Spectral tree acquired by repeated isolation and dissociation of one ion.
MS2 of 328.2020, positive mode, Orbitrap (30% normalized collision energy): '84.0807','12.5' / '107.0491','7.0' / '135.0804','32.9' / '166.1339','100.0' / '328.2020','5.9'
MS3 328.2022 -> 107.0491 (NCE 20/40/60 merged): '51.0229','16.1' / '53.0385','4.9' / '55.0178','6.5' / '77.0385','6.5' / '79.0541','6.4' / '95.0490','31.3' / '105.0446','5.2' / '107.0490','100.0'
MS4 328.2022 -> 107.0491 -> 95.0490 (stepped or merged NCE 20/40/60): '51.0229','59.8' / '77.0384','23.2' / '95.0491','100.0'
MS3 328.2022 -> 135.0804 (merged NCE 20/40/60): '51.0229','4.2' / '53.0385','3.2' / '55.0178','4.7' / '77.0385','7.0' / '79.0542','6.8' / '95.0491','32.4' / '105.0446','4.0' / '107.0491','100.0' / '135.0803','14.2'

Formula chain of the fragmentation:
C19H26N3O2+ -(C12H19N3O)-> C7H7O+ -(C)-> C6H7O+
C19H26N3O2+ -(C10H15N3O)-> C9H11O+
Adduct: [M+H]+
Formula: C19H25N3O2
Smiles: CCOc1ccc(CC(=O)N2CCC(c3ccnn3C)CC2)cc1
